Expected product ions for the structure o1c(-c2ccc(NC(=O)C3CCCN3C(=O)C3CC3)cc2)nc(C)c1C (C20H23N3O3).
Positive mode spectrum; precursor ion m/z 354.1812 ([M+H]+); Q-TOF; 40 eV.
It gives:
**+++ 30-100%** 70.0652
**++ 5-30%** 69.0336	138.0918	189.1029
**+ 0-5%** 257.1275
